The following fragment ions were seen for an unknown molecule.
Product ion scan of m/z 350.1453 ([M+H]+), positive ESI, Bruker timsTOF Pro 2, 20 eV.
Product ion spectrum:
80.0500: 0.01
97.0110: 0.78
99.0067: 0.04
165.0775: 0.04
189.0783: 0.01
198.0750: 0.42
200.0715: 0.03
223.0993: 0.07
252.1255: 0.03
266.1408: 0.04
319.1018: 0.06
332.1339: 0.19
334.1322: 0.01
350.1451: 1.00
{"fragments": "332.1339 C16H19FN5S+; 198.0750 C10H13FNS+; 97.0110 C5H5S+", "formula": "C16H20FN5OS", "groups": "amide, tertiary amine, aniline nitrogen, pyrrolidine, thiophene", "smiles": "CN(CC1CC(F)CN1Cc1cccs1)C(=O)c1nccnc1N", "name": "3-amino-N-{[(2S,4S)-4-fluoro-1-[(thiophen-2-yl)methyl]pyrrolidin-2-yl]methyl}-N-methylpyrazine-2-carboxamide"}
